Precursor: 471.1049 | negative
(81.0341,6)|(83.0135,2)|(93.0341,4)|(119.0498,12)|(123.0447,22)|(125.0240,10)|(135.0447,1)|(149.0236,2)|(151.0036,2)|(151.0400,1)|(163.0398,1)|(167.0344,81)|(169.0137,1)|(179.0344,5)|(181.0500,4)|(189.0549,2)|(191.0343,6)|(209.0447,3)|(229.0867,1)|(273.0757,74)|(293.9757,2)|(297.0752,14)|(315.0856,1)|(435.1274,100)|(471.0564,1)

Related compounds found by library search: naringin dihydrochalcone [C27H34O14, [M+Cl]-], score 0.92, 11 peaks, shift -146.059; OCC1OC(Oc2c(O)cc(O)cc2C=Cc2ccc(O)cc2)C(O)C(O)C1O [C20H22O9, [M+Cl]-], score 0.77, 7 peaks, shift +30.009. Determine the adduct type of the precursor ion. [M+Cl]-. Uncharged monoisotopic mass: 436.1369. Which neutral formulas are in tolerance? C16H24F4O9 (-0.3 ppm), C20H23Cl2FN6 (+2.2 ppm), C21H24O10 (-3.3 ppm), C12H27Cl2FN8O2S (+3.7 ppm), C24H25N2O2PS (-4.4 ppm); 133 CHNOPSFCl formulas within 5 ppm. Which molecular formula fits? C21H24O10. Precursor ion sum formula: C21H24ClO10-. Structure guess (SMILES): O=C(CCc1ccc(O)cc1)c1c(O)cc(OC2OC(CO)C(O)C(O)C2O)cc1O. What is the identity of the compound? Trilobatin. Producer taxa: Lithocarpus polystachyus, Lithocarpus litseifolius, among others. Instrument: Orbitrap ID-X. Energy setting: stepped or merged NCE 15/20/60.
